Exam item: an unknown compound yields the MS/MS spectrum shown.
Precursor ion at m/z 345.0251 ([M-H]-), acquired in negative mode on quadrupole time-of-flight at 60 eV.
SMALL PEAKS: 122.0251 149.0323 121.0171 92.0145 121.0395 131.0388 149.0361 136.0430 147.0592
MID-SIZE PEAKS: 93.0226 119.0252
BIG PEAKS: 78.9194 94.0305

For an [M-H]- ion, the uncharged species has mass 345.0251 + 1.0073 = 346.0324 Da.
Elemental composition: C16H15BrN2O2, +2.0 ppm, RDBE 10.
Annotated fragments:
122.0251 C6H4NO2-, loss of C10H10BrN
121.0171 C6H3NO2-, loss of C10H11BrN
119.0252 C6H3N2O-, loss of C10H11BrO
94.0305 C5H4NO-, loss of C11H10BrNO
93.0226 C5H3NO-, loss of C11H11BrNO
92.0145 C5H2NO-, loss of C11H12BrNO
78.9194 Br-, loss of C16H14N2O2; bromide
Fragment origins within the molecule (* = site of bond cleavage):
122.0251 *C(=O)c1cccnc1O
121.0171 *C(=O)c1cccnc1O
94.0305 *c1cccnc1O
93.0226 *c1cccnc1O
So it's O=C(c1cccnc1O)N1CC(Cc2ccc(Br)cc2)C1, which fits C16H15BrN2O2.
